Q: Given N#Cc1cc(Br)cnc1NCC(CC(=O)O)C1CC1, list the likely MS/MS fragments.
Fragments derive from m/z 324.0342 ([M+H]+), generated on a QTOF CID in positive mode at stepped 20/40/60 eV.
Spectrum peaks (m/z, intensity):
> 30 %:
209.9666
5–30 %:
155.9448; 180.9402; 182.9551; 197.9668; 306.0245; 324.0351
Collision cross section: 164.7
